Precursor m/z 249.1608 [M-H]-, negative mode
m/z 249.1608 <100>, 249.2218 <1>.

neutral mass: 250.1681
formula: C14H22N2O2
instrument: Orbitrap ID-X
collision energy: NCE 20%
